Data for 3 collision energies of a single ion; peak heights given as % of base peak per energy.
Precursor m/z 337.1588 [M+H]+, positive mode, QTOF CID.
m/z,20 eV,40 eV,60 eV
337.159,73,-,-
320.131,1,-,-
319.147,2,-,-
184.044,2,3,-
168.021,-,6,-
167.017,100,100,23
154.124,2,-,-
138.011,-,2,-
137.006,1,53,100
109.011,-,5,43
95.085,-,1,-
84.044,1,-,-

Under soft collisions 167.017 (C8H7O2S+) leads; under hard collisions 137.006 (C7H5OS+) leads.
1. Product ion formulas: 167.017 C8H7O2S+; 137.006 C7H5OS+; 109.011 C6H5S+
2. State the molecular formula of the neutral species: C17H24N2O3S
3. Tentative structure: CC(C)(C)C1NC(=O)CCC1NC(=O)c1cc2c(s1)CCOC2
